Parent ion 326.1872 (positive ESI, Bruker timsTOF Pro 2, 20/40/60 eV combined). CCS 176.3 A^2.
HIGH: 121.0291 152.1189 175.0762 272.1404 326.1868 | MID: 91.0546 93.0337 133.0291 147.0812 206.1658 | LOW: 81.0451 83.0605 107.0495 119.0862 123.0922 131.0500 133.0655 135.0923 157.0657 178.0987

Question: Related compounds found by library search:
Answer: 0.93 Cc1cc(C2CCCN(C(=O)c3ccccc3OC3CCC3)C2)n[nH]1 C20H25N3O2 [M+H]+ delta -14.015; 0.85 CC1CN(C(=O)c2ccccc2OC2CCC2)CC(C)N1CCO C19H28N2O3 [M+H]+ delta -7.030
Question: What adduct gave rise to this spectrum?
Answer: [M+H]+
Question: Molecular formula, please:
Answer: C19H23N3O2
Question: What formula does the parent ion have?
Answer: C19H24N3O2+
Question: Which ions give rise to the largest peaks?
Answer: 272.1404 C15H18N3O2+; 175.0762 C11H11O2+; 152.1189 C8H14N3+; 147.0812 C10H11O+; 133.0291 C8H5O2+; 121.0291 C7H5O2+; 93.0337 C6H5O+; 91.0546 C7H7+
Question: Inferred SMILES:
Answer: O=C(c1ccccc1OC1CCC1)N1CCCC(c2ccn[nH]2)C1
